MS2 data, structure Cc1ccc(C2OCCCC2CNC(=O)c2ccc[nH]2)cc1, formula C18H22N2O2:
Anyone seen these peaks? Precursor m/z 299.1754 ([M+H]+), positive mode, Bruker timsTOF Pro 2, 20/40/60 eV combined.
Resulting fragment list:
+ (0-5%) at m/z 66.0341 [C4H4N+] 80.0498 [C5H6N+] 111.0563 [C5H7N2O+] 141.0705 [C11H9+] 142.0775 [C11H10+] 145.1019 [C11H13+] 189.1278 [C13H17O+] 206.1546 [C13H20NO+].
++ (5-30%) at m/z 105.0704 [C8H9+] 123.0563 [C6H7N2O+] 128.0629 [C10H8+] 143.0862 [C11H11+] 171.1172 [C13H15+].
+++ (30-100%) at m/z 94.0294 [C5H4NO+].
